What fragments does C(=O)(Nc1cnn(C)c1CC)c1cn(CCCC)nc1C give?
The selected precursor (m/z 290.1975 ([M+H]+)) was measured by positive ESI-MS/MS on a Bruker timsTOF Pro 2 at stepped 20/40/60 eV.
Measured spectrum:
Peak m/z	Abundance	Ion
82.030	3
83.061	5	C4H7N2+
109.040	91	C5H5N2O+
109.077	3	C6H9N2+
139.123	12	C8H15N2+
152.082	3	C7H10N3O+
165.103	48	C9H13N2O+
290.198	100	C15H24N5O+
